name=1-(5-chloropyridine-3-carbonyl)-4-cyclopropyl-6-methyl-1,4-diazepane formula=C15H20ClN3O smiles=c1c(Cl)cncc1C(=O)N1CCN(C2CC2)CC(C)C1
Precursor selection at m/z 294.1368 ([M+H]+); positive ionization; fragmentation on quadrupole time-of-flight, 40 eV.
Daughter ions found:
abundant (>30%): 111.995 [C5H3ClN+], 139.990 [C6H3ClNO+]
less abundant (5-30%): 110.097 [C7H12N+], 223.063 [C11H12ClN2O+]
low abundance (<5%): 183.033 [C8H8ClN2O+]
Ion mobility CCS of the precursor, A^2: 167.7
